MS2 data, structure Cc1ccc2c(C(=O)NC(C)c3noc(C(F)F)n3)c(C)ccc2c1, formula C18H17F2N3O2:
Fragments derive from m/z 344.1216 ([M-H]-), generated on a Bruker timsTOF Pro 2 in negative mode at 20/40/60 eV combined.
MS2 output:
MZ	INTENSITY	annotation
94.0112	5
119.0057	100	C3HF2N2O-
144.0378	5	C5H4F2N3-
326.1124	3	C18H14F2N3O-
344.1219	40	C18H16F2N3O2-
Ion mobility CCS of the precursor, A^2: 184.8
